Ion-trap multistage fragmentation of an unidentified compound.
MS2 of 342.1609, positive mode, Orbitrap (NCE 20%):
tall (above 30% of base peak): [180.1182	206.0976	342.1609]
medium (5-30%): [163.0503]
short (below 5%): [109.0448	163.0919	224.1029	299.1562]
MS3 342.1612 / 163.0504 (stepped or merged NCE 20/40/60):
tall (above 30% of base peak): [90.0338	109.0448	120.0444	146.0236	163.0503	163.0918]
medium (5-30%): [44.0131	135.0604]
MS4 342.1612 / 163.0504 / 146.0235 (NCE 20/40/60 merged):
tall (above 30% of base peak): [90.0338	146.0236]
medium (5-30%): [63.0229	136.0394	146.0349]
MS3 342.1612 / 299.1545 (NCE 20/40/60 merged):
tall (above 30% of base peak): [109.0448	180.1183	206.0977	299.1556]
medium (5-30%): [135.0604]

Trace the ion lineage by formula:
C19H21FN3O2+, minus C11H14FN gives C8H7N2O2+, minus H3N gives C8H4NO2+
C19H21FN3O2+, minus CHNO gives C18H20FN2O+
ADDUCT	[M+H]+
FORMULA	C19H20FN3O2
SMILES	NC(=O)c1ccc(NC(=O)N2CCCC2Cc2ccc(F)cc2)cc1
